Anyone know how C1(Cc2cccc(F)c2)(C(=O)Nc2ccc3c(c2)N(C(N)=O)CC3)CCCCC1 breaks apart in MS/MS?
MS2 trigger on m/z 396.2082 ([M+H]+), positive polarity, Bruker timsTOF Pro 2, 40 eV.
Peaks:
tall, over 30%: [109.0453, 191.1237, 123.0610]
medium, 5 to 30%: [161.0716, 135.0609, 95.0860, 351.1882]
short, up to 5%: [81.0706, 379.1824, 143.0609, 133.0761]
